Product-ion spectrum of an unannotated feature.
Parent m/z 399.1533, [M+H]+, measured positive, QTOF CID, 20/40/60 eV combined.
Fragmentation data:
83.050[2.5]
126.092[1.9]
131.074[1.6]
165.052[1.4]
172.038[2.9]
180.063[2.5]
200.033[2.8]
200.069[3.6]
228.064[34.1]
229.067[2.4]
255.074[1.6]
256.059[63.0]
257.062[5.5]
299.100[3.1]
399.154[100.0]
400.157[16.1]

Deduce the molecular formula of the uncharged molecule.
C19H21F3N2O4
Predicted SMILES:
O=C1CCCN1c1cc(C(=O)N2CCOCC23CCOC3)cc(C(F)(F)F)c1
Known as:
1-(3-{2,9-dioxa-6-azaspiro[4.5]decane-6-carbonyl}-5-(trifluoromethyl)phenyl)pyrrolidin-2-one
